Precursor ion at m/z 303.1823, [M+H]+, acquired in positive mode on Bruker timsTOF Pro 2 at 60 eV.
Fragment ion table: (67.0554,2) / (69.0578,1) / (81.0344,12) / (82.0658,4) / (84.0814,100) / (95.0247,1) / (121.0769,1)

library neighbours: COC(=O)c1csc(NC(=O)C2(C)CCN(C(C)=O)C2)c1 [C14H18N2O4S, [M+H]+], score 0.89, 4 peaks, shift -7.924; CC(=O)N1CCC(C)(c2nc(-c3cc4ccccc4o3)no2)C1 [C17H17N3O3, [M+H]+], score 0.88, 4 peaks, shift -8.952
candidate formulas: C16H22N4O2 (+2.5 ppm), C16H30OS2 (+4.0 ppm), C11H23ClN8 (+5.3 ppm), C11H22F4N4O (+6.8 ppm), C15H26O6 (+6.9 ppm); 16 CHNOPSFCl formulas within 10 ppm
formula: C16H22N4O2
precursor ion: C16H23N4O2+
smiles: CCN(Cc1ccoc1)C(=O)c1ccn(C2CCCNC2)n1
